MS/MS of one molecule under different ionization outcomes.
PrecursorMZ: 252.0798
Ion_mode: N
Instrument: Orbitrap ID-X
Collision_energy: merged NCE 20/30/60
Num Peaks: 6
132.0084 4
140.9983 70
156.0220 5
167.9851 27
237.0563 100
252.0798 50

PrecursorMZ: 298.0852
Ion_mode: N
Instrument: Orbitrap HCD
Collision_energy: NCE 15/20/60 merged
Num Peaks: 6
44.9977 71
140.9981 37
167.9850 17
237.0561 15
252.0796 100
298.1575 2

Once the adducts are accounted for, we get 253.0871 from 252.0798 as [M-H]-, 253.0870 from 298.0852 as [M+HCOO]-.
1. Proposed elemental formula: C13H16ClNO2
2. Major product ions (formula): from the [M-H]- precursor, 237.0563 C12H12ClNO2-, 167.9851 C7H3ClNO2-, 156.0220 C7H7ClNO-
3. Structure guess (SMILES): COc1ccc(NC(=O)C2CC2(C)C)cc1Cl
